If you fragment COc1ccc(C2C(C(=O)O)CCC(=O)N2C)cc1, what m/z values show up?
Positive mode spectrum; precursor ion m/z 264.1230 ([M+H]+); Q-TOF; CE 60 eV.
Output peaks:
ABUNDANT (> 30 %) | 115.0550 [C9H7+], 91.0554 [C7H7+], 102.0472 [C8H6+], 131.0502 [C9H7O+], 145.0656 [C10H9O+], 132.0574 [C9H8O+]
LESS ABUNDANT (5–30 %) | 104.0625 [C8H8+], 103.0546 [C8H7+], 130.0418 [C9H6O+], 117.0704 [C9H9+], 173.0602 [C11H9O2+], 77.0400 [C6H5+], 121.0650 [C8H9O+], 107.0501 [C7H7O+], 78.0468 [C6H6+]
